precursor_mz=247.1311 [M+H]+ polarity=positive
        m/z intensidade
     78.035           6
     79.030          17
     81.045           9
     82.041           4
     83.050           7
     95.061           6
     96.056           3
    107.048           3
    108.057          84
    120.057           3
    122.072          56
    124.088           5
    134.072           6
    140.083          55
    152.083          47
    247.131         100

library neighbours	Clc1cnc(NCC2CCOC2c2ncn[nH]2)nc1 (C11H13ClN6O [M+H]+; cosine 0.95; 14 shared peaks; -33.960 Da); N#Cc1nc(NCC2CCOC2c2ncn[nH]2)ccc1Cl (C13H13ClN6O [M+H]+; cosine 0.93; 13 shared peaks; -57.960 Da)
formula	C11H14N6O
smiles	c1cnc(NCC2CCOC2c2ncn[nH]2)cn1
instrument	Bruker timsTOF Pro 2
collision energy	20/40/60 eV combined
ccs	151.4
